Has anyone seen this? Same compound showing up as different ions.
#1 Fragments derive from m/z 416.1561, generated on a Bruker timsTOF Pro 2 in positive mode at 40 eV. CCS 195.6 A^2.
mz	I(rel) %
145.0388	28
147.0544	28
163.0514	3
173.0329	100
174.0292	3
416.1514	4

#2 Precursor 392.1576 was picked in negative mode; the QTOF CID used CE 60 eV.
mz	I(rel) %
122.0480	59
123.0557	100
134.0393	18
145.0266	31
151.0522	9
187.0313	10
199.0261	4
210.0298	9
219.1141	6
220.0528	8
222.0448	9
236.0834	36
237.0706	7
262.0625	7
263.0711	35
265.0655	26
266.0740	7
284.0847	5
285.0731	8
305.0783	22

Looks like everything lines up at 393.1669 from 416.1561 as [M+Na]+; 393.1649 from 392.1576 as [M-H]- neutral.
Elemental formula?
C20H22F3N3O2
Major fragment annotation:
from the [M+Na]+ precursor, 173.0329 C7H6N2NaO2+
Molecular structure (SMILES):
c1cccc(C(F)(F)F)c1CN(C(=O)c1nc(C)c(C)[nH]c1=O)C1CCCC1
Name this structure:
N-cyclopentyl-5,6-dimethyl-3-oxo-N-{[2-(trifluoromethyl)phenyl]methyl}-3,4-dihydropyrazine-2-carboxamide
